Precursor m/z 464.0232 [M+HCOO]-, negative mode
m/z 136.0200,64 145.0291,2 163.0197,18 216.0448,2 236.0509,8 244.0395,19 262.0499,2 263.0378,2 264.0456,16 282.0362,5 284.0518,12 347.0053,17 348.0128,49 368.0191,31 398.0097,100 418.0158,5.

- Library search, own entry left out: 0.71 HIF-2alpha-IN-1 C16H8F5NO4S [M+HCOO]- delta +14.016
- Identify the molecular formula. C17H10F5NO4S
- Can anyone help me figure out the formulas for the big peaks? 418.0158 C17H9F5NO4S-; 284.0518 C16H8F2NO2-; 282.0362 C16H6F2NO2-; 163.0197 C9H4FO2-; 136.0200 C7H3FNO-
- Parent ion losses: CH2O2 (formic acid from the adduct) to 418.0158
- What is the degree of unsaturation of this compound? 11
- Candidate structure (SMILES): N#Cc1cc(F)cc(Oc2ccc(S(=O)(=O)C(F)F)c3c2CC(F)(F)C3O)c1
- Name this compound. (Rac)-PT2399
- MS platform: Orbitrap ID-X, MSn scans merged into one pseudo-MS2
- Collision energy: NCE 15/20/40/60 merged
